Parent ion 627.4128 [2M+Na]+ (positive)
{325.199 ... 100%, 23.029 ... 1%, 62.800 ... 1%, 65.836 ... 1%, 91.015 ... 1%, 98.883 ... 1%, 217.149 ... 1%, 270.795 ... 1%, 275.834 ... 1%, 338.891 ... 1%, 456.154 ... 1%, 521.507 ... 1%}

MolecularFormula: C17H26N4O. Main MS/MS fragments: 325.199 C17H26N4NaO+. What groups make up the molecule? amide, tertiary amine, piperazine, imidazole. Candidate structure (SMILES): C1CN(C)C(c2nccn2C)CN1C(=O)C1=CCCCCC1. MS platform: Bruker timsTOF Pro 2. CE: 20 eV. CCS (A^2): 249.2.
